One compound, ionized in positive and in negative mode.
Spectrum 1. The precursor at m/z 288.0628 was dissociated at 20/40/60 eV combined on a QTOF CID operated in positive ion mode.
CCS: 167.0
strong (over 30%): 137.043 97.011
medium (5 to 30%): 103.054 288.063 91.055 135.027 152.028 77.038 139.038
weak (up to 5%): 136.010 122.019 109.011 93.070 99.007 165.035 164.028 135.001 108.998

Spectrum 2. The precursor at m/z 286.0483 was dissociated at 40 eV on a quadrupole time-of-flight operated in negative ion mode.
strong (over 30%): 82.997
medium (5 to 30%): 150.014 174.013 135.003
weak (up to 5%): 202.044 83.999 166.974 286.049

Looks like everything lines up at 287.0555 from 288.0628 as [M+H]+; 287.0556 from 286.0483 as [M-H]- neutral.
FORMULA: C14H13N3S2
FRAGMENTS: from the [M+H]+ precursor, 152.028 C6H6N3S+, 137.043 C8H9S+, 136.010 C6H4N2S+, 135.027 C8H7S+, 97.011 C5H5S+
SMILES: c1csc(C(Nc2ncnc3sccc23)C2CC2)c1
